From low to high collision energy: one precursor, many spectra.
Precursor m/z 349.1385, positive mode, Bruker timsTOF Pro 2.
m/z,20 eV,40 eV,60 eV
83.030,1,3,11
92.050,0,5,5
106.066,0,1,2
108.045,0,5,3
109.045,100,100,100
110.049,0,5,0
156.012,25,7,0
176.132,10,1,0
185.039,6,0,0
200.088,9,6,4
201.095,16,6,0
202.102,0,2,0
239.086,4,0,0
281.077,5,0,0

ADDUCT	[M+H]+
FRAGMENTS	156.012 C6H6NO2S+; 109.045 C7H6F+
FORMULA	C18H21FN2O2S
SMILES	O=S(=O)(NC1CCCC1)c1ccc(NCc2ccc(F)cc2)cc1
